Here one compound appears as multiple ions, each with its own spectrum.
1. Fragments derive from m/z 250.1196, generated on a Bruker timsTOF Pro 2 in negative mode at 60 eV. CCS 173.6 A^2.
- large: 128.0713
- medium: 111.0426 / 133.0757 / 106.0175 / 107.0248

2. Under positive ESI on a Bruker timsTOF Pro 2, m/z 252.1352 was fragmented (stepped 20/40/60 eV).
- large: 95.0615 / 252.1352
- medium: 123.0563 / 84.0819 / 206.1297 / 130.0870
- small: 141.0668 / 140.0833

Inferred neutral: 251.1269 from 250.1196 as [M-H]-, 251.1279 from 252.1352 as [M+H]+
Question: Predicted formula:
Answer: C12H17N3O3
Question: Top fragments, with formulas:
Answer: from the [M-H]- precursor, 128.0713 C6H10NO2-, 107.0248 C5H3N2O-, 106.0175 C5H2N2O-
Question: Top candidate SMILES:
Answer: Cn1cc(CC(=O)NC(CC2CC2)C(=O)O)cn1
